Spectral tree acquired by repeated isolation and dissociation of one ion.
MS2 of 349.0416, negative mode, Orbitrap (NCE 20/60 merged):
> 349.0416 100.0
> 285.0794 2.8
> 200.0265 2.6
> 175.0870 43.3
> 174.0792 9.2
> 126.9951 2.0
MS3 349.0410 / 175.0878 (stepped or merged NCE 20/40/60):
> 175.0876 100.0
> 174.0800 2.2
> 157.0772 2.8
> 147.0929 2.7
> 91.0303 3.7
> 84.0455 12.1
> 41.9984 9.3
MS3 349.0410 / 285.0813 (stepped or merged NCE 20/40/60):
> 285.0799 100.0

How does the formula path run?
C16H14ClN2O3S-, minus C6H3ClO2S gives C10H11N2O-
Adduct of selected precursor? [M-H]-. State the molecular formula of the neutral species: C16H15ClN2O3S. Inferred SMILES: O=C1CCCN1c1cccc(NS(=O)(=O)c2cccc(Cl)c2)c1.
